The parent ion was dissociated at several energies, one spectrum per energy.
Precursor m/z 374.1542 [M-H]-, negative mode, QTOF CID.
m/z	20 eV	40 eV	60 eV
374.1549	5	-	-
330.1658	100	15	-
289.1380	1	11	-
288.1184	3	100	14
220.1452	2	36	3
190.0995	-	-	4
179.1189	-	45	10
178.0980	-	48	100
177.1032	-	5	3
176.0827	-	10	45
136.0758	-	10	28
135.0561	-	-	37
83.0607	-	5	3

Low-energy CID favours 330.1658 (C18H24N3OS-), whereas high-energy CID favours 178.0980 (C9H12N3O-).
formula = C19H25N3O3S
smiles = Cc1sc(C(=O)O)cc1CN1CC2CCCC2(c2nc(C(C)C)no2)C1
